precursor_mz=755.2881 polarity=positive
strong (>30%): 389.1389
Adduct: [2M+Na]+
Formula: C20H19FN4O2
Precursor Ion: C40H38F2N8NaO4+
Instrument: Bruker timsTOF Pro 2
Collision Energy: 60 eV
Ccs: 271.1
